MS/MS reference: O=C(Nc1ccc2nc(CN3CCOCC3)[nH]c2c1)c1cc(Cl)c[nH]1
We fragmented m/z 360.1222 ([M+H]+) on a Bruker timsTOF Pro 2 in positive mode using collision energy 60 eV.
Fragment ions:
92.050|6; 100.076|12 "C5H10NO+"; 119.061|14 "C7H7N2+"; 146.072|100 "C8H8N3+"
